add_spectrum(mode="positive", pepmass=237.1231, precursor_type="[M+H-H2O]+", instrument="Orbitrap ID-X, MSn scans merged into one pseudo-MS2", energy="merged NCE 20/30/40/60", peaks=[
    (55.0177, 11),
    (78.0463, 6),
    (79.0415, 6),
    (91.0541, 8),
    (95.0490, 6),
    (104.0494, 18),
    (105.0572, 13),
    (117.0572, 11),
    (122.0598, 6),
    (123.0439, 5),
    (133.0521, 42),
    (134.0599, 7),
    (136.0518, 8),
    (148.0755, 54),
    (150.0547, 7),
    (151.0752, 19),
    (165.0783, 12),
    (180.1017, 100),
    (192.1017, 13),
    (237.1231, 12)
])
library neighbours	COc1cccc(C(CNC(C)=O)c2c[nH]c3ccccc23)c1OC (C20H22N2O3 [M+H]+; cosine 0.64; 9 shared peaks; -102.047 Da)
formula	C12H18N2O4
fragments	180.1017 C10H14NO2+, 148.0755 C9H10NO+, 133.0521 C8H7NO+
diagnostic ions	91.0541 = benzyl/tropylium
rdbe	5
class	Benzene and substituted derivatives / Methoxybenzenes
smiles	COc1ccc(OC)c(C(O)CNC(=O)CN)c1
name	midodrine
